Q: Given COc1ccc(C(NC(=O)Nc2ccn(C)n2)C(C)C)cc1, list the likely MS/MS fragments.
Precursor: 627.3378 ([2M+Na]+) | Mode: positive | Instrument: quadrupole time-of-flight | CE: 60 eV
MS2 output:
70.065 (64, C4H8N+), 120.053 (90, C4H7N3Na+), 121.066 (75, C8H9O+), 129.102 (130), 146.034 (39), 163.113 (198, C11H15O+), 325.165 (999, C16H22N4NaO2+)
CCS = 252.1
